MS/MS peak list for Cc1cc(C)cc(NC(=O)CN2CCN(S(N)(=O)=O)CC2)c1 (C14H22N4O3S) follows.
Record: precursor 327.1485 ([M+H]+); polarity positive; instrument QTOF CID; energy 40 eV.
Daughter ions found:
70.066 = 0.07 [C4H8N+]; 84.069 = 0.04 [C4H8N2+]; 85.077 = 0.04 [C4H9N2+]; 97.077 = 0.12 [C5H9N2+]; 99.092 = 1.00 [C5H11N2+]; 149.039 = 0.13; 160.076 = 0.03 [C10H10NO+]; 178.065 = 0.48; 248.177 = 0.04 [C14H22N3O+]
